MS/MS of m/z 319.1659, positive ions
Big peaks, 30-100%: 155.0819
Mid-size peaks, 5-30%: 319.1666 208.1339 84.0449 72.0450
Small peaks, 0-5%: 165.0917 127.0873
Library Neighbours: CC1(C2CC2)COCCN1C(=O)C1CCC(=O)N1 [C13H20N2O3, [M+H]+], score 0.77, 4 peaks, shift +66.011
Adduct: [M+H]+
Formula: C17H22N2O4
Smiles: c1cc2c(c(OCCNC(=O)C3CCC(=O)N3)c1)OC(C)(C)C2
Instrument: Bruker timsTOF Pro 2
Collision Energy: stepped 20/40/60 eV
Ccs: 171.1
